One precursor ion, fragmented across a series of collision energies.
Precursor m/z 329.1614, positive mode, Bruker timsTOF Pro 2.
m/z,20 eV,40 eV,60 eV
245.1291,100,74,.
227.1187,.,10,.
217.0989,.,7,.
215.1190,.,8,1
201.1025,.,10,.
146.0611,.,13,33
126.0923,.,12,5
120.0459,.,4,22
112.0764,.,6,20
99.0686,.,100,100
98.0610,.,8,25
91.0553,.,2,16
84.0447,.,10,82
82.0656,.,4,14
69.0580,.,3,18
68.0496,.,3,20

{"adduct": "[M+H]+", "formula": "C17H20N4O3", "smiles": "Cc1noc(C2C(C)OCCN2CCOc2ccccc2C#N)n1"}
